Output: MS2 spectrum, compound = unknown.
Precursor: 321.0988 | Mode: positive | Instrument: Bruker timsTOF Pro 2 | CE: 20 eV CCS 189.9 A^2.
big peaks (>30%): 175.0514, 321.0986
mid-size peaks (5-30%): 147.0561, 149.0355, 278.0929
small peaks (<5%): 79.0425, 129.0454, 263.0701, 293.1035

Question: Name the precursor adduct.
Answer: [M+H]+
Question: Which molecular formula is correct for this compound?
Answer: C17H12N4O3
Question: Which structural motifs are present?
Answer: methoxy; benzene ring; pyridine
Question: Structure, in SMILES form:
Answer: COc1ccc(-c2noc(-c3cc(-c4ccncc4)on3)n2)cc1
